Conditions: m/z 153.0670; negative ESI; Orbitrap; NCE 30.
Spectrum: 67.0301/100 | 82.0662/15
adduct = [M-H]-
formula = C7H10N2O2
precursor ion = C7H9N2O2-
smiles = Cc1cnn(C(C)C(=O)O)c1
name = 2-(4-methyl-1H-pyrazol-1-yl)propanoic acid
